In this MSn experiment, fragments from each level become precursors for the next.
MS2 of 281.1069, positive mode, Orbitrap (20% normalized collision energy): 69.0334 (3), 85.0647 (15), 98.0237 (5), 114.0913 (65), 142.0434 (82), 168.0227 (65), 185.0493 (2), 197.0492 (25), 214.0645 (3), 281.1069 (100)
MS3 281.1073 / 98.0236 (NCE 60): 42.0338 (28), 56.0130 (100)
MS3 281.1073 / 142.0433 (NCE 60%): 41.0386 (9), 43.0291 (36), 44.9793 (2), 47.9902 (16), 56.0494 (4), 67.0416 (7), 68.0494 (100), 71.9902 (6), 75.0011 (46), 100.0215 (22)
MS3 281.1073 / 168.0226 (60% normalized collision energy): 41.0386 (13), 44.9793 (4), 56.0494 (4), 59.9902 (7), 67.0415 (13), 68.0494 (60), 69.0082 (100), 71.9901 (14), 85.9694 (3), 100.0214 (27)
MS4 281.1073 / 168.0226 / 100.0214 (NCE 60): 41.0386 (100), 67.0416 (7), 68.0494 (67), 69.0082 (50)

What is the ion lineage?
C12H17N4O2S+, minus C7H9NO2 gives C5H8N3S+
C12H17N4O2S+, minus C6H11NO gives C6H6N3OS+
adduct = [M+H]+
formula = C12H16N4O2S
smiles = c1(C2CC2)nsc(NC(=O)N2CCC3(O)CC3C2)n1
